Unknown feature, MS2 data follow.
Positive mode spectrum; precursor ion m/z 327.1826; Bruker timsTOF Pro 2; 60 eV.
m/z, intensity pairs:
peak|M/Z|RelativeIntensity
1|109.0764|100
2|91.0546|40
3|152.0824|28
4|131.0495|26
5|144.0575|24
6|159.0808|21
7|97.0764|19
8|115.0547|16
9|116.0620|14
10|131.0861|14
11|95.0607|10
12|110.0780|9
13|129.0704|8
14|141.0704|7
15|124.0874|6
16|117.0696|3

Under [M+H]+, neutral M equals 327.1826 - 1.0073 = 326.1753 Da.
Of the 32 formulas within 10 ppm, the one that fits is C18H22N4O2 (+3.2 ppm, RDBE 10).
What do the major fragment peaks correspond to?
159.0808 C11H11O+, loss of C7H12N4O
152.0824 C7H10N3O+, loss of C11H13NO
131.0861 C10H11+, loss of C8H12N4O2
131.0495 C9H7O+, loss of C9H16N4O
116.0620 C9H8+, loss of C9H15N4O2
115.0547 C9H7+, loss of C9H16N4O2
109.0764 C6H9N2+, loss of C12H14N2O2
97.0764 C5H9N2+, loss of C13H14N2O2
91.0546 C7H7+, loss of C11H16N4O2
Annotation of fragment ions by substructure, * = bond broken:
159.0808 *C(C)c1oc2ccccc2c1C
152.0824 *C(=O)NCc1cc(C)nn1C
131.0495 *c1oc2ccccc2c1C
109.0764 *Cc1cc(C)nn1C
Hence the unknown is Cc1cc(CNC(=O)NC(C)c2oc3ccccc3c2C)n(C)n1, corresponding to C18H22N4O2.
